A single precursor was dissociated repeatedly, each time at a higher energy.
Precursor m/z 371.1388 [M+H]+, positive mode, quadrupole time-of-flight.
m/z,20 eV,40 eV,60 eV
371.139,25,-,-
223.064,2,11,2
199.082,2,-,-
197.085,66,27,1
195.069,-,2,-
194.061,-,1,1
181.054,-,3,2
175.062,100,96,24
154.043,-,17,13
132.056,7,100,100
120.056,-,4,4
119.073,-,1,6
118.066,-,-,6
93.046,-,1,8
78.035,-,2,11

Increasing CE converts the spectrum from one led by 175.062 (C8H7N4O+) to one led by 132.056 (C7H6N3+).
Assigned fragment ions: 223.064 C11H12ClN2O+, 197.085 C10H14ClN2+, 175.062 C8H7N4O+, 154.043 C8H9ClN+, 132.056 C7H6N3+, 78.035 C5H4N+. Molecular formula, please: C18H19ClN6O. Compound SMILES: O=C(NCc1nnc2ccccn12)N1CCN(c2ccccc2Cl)CC1.
